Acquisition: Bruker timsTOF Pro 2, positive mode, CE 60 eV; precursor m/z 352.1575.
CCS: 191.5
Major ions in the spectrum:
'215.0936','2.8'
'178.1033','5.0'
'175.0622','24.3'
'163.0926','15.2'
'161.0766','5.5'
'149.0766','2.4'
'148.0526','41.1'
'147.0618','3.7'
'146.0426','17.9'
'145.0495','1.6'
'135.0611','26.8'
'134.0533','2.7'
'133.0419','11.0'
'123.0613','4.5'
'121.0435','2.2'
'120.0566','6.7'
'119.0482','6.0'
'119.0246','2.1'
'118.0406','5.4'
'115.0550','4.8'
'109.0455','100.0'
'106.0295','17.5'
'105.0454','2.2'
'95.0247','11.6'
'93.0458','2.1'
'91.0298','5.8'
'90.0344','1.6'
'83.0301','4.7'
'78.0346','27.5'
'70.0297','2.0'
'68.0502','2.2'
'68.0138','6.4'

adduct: [M+H]+
candidate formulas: C19H18FN5O (+2.0 ppm), C9H24F2N5O5P (+5.4 ppm), C18H22FNO5 (+5.8 ppm), C11H25F3N3O4P (-9.3 ppm); 54 CHNOPSFCl formulas within 10 ppm
formula: C19H18FN5O
precursor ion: C19H19FN5O+
diagnostic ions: 109.0455 = fluorobenzyl
smiles: O=C(c1ccc(-n2cncn2)nc1)N1CCC(Cc2ccc(F)cc2)C1
